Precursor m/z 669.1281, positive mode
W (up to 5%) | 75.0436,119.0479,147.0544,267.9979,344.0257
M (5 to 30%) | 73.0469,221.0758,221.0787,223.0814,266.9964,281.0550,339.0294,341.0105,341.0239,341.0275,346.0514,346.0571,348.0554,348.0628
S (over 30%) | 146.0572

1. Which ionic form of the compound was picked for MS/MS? [2M+Na]+
2. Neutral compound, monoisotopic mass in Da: 323.0688
3. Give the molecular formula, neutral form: C12H13N5O4S
4. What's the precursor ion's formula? C24H26N10NaO8S2+
5. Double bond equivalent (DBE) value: 9
6. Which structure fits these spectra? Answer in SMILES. Cc1c([N+](=O)[O-])cccc1S(=O)(=O)N1CCCn2ncnc21
7. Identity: 4-(2-methyl-3-nitrobenzenesulfonyl)-4H,5H,6H,7H-[1,2,4]triazolo[1,5-a]pyrimidine
8. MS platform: Bruker timsTOF Pro 2
9. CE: 60 eV
10. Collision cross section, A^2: 240.3
